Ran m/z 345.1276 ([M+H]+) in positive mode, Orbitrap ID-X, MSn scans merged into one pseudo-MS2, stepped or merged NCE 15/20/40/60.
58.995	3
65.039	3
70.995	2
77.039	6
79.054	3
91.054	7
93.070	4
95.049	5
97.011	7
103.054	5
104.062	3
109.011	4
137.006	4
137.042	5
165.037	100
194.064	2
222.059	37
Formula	C18H20N2O3S
Groups	amide, methoxy, benzene ring, thiophene
Smiles	COc1cccc(NC(=O)CNC(=O)c2cc3c(s2)CCCC3)c1
